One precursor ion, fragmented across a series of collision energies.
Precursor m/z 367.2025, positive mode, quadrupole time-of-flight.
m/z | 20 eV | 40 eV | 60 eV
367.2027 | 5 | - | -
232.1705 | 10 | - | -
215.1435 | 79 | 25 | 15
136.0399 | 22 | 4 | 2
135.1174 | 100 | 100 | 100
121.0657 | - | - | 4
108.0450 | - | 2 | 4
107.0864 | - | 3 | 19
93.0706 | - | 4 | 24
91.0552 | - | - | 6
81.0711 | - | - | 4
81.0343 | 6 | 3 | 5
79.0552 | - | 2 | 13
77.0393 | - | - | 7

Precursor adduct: [M+H]+
Composition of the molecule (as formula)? C22H26N2O3
Structure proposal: O=C(Cn1ccccc1=O)N(Cc1ccco1)C12CC3CC(CC(C3)C1)C2
